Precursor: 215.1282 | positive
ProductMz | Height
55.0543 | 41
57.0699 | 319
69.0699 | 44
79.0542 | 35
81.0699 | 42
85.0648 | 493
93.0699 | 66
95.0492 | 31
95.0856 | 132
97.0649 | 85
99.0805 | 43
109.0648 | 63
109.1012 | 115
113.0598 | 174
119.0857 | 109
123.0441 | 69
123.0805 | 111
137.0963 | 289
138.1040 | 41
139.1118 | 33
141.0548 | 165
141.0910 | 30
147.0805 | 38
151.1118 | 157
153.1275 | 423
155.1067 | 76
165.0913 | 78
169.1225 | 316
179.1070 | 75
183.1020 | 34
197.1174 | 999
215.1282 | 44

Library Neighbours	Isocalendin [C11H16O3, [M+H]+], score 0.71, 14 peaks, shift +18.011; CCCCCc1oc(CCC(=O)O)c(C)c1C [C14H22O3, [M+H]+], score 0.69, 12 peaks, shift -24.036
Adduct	[M+H]+
Formula	C11H18O4
Fragments	197.1174 C11H17O3+, 153.1275 C10H17O+, 85.0648 C5H9O+
Neutral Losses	H2O (water) to 197.1174
Class	Pyranones and derivatives
Smiles	CCCCC(O)C1CC(OC)=CC(=O)O1
Name	Pestalotin
Main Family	Amphisphaeriaceae
Instrument	Orbitrap ID-X
Collision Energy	NCE 20%
